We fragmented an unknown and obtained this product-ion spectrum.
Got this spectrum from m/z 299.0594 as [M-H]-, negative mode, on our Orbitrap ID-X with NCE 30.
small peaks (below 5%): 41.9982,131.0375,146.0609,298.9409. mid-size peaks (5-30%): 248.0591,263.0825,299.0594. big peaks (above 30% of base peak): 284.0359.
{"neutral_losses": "CH3 (a methyl radical) to 284.0359, ClH (hydrogen chloride) to 263.0825", "diagnostic_ions": "41.9982 = cyanate", "formula": "C16H13ClN2O2", "smiles": "COc1ccc2[nH]c(C(=O)Nc3ccccc3Cl)cc2c1"}
